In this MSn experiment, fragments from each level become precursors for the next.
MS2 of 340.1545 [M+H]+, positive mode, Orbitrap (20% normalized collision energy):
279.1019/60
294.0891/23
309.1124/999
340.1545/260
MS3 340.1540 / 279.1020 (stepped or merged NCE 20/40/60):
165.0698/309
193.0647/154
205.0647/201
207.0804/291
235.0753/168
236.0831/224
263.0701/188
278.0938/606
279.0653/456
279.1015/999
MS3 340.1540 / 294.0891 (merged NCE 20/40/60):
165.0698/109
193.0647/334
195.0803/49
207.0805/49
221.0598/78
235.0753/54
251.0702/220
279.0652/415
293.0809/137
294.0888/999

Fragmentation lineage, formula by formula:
C20H22NO4+, minus C2H7NO gives C18H15O3+
C20H22NO4+, minus C2H8N gives C18H14O4+
Formula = C20H21NO4
Name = Crebanine
Smiles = c12cc3c(c4c1C(Cc1c-4ccc(OC)c1OC)N(C)CC2)OCO3
